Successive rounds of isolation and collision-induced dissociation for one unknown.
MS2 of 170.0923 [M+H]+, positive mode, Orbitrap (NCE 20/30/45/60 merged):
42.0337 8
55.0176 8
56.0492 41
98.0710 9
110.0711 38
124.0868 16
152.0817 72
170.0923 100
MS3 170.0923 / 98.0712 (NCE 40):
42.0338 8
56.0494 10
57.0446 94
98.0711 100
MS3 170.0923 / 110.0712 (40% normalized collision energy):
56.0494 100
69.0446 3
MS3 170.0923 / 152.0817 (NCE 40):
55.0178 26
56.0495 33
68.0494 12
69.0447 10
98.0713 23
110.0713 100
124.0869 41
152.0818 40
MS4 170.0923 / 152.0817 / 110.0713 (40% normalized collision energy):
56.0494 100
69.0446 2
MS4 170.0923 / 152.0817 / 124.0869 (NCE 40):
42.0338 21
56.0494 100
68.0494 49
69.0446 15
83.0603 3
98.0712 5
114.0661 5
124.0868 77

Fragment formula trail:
C7H12N3O2+, minus C3H4O2 gives C4H8N3+
C7H12N3O2+, minus C2H4O2 gives C5H8N3+
C7H12N3O2+, minus H2O gives C7H10N3O+, minus C2H2O gives C5H8N3+
C7H12N3O2+, minus H2O gives C7H10N3O+, minus CO gives C6H10N3+
Which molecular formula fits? C7H11N3O2. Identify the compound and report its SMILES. Cc1nnc(CCC(=O)O)n1C.
